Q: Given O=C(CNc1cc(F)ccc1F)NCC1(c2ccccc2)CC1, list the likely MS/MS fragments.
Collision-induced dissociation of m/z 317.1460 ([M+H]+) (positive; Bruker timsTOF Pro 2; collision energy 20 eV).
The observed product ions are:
[(91.0550 4) (103.0546 3) [C8H7+] (131.0861 53) [C10H11+] (142.0466 94) [C7H6F2N+] (148.1125 100) [C10H14N+] (187.0685 17) [C8H9F2N2O+] (258.0510 3) (317.1466 9) [C18H19F2N2O+]]
Collision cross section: 172.1
